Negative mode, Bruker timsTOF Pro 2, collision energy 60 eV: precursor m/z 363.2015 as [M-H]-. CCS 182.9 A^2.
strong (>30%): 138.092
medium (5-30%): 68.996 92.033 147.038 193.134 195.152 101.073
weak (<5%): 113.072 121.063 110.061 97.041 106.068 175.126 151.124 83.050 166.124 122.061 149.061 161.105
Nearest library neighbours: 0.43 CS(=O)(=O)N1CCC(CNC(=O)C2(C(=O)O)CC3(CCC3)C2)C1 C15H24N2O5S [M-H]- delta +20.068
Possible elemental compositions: C16H27F3N4O2 (+0.5 ppm), C17H31F2N2O2P (-0.9 ppm), C18H31ClF2N2O (-1.4 ppm), C19H34F2S2 (+4.9 ppm), C15H33N4O2PS (+7.1 ppm); 36 CHNOPSFCl formulas within 10 ppm
Formula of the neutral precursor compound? C16H27F3N4O2
Which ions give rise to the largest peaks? 193.134 C11H17N2O-; 138.092 C8H12NO-; 113.072 C5H9N2O-; 101.073 C4H9N2O-; 92.033 C3H4F2N-; 68.996 CF3-
Canonical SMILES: NCCC(NC(=O)N1CCN(C(C)=O)C2(CCCCC2)C1)C(F)(F)F
